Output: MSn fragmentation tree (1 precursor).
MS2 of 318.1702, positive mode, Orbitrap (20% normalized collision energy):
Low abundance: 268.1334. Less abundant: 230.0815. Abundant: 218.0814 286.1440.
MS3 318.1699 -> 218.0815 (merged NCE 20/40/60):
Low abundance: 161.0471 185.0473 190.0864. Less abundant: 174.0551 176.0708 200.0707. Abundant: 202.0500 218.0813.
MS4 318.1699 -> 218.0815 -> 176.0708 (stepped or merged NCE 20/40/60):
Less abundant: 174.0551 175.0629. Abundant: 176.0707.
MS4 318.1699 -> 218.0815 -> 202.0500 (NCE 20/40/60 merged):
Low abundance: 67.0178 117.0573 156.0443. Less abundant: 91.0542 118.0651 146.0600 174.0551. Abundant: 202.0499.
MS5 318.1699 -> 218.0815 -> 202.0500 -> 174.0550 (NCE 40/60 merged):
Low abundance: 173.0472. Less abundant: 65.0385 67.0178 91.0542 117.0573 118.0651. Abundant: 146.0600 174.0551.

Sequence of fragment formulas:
C18H24NO4+ -(C6H12O)-> C12H12NO3+ -(C2H2O)-> C10H10NO2+
C18H24NO4+ -(C6H12O)-> C12H12NO3+ -(CH4)-> C11H8NO3+ -(CO)-> C10H8NO2+
Q: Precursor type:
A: [M+H]+
Q: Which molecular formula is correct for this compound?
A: C18H23NO4
Q: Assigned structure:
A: COc1c2c(nc3occc13)C(CC=C(C)C)(OC)C(O)CC2
Q: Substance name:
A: Haplophyllidine
Q: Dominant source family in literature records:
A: Rutaceae
